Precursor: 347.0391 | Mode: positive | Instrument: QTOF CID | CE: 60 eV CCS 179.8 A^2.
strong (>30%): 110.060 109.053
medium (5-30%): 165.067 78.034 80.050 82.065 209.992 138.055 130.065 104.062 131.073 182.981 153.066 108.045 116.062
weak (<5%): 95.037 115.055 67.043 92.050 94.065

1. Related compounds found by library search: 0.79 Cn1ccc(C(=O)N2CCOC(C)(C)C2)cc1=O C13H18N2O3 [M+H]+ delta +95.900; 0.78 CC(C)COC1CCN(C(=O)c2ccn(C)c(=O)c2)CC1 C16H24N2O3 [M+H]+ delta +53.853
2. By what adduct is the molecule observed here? [M+H]+
3. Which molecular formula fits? C16H15BrN2O2
4. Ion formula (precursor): C16H16BrN2O2+
5. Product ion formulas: 165.067 C8H9N2O2+, 110.060 C6H8NO+, 109.053 C6H7NO+, 80.050 C5H6N+, 78.034 C5H4N+
6. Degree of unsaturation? 10
7. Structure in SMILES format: Cn1ccc(C(=O)N2CCc3cc(Br)ccc3C2)cc1=O
8. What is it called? 4-(6-bromo-1,2,3,4-tetrahydroisoquinoline-2-carbonyl)-1-methyl-1,2-dihydropyridin-2-one
